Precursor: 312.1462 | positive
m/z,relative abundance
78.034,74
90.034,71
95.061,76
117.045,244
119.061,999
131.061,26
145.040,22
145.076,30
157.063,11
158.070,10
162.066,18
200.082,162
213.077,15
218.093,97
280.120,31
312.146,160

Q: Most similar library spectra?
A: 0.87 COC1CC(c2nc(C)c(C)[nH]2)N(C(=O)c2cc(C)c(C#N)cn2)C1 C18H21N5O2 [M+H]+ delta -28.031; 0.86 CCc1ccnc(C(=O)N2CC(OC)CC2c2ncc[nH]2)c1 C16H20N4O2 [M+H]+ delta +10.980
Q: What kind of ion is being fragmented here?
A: [M+H]+
Q: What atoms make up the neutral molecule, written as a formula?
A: C16H17N5O2
Q: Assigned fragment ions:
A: 218.093 C11H12N3O2+; 200.082 C11H10N3O+; 119.061 C7H7N2+; 117.045 C7H5N2+; 95.061 C5H7N2+
Q: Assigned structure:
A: COC1CC(c2ncc[nH]2)N(C(=O)c2ccc(C#N)c(C)n2)C1
Q: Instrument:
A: Bruker timsTOF Pro 2
Q: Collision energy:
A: 20/40/60 eV combined
Q: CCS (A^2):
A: 177.2
